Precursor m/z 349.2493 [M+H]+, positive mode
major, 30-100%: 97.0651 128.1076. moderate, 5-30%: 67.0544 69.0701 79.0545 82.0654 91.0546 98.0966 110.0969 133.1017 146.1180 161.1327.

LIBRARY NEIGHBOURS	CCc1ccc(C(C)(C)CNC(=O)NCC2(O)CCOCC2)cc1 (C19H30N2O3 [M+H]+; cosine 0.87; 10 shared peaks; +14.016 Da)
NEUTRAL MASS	348.2413
CANDIDATE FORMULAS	C20H32N2O3 (+2.1 ppm), C18H37O4P (-2.6 ppm), C14H33N6O2P (+5.1 ppm), C18H31F3N2O (+9.1 ppm), C25H32O (-9.5 ppm); 17 CHNOPSFCl formulas within 10 ppm
FORMULA	C20H32N2O3
PRECURSOR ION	C20H33N2O3+
FRAGMENTS	161.1327 C12H17+; 133.1017 C10H13+; 128.1076 C7H14NO+; 110.0969 C7H12N+; 97.0651 C6H9O+; 91.0546 C7H7+; 79.0545 C6H7+; 67.0544 C5H7+
GROUPS	alcohol; urea; benzene ring
SMILES	CC(Cc1ccc(C(C)C)cc1)NC(=O)N(C)CC1(O)CCOCC1
INSTRUMENT	Bruker timsTOF Pro 2
COLLISION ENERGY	40 eV
CCS	185.2
